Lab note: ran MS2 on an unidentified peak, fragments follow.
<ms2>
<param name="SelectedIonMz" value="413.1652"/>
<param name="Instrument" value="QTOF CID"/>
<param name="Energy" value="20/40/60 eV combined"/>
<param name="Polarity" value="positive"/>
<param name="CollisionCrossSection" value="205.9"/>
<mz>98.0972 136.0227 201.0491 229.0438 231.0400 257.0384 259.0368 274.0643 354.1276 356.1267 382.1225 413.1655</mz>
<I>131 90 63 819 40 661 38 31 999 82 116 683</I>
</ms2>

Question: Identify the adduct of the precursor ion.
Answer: [M+H]+
Question: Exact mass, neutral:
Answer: 412.1569
Question: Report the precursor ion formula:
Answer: C21H25N4O3S+
Question: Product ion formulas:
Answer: 382.1225 C20H20N3O3S+; 354.1276 C19H20N3O2S+; 229.0438 C12H9N2OS+; 201.0491 C11H9N2S+; 98.0972 C6H12N+
Question: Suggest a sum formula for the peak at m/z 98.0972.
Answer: C6H12N+
Question: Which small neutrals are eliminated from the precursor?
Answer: CH5N (methylamine) to 382.1225
Question: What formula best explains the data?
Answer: C21H24N4O3S
Question: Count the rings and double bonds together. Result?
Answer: 12
Question: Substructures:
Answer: amide; furan; thiophene; pyrimidine
Question: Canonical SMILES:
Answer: CNC(=O)C1(NC(=O)c2sc3nc(-c4ccco4)nc(C)c3c2C)CCCCC1
